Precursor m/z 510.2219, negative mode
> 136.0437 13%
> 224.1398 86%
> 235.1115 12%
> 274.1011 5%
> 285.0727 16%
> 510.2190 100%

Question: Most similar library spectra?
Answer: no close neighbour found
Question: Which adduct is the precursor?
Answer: [M-H]-
Question: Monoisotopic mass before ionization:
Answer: 511.2287
Question: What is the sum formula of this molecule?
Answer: C23H37N5O4S2
Question: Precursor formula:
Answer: C23H36N5O4S2-
Question: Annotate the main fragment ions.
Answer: 285.0727 C12H17N2O2S2-; 224.1398 C11H18N3O2-; 136.0437 C4H10NO2S-
Question: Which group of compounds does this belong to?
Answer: Benzenoids / Benzene and substituted derivatives
Question: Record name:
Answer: Litronesib
Question: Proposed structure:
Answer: CCNCCS(=O)(=O)NCC1(c2ccccc2)SC(NC(=O)C(C)(C)C)=NN1C(=O)C(C)(C)C
Question: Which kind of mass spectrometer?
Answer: Orbitrap ID-X
Question: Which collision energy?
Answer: NCE 20
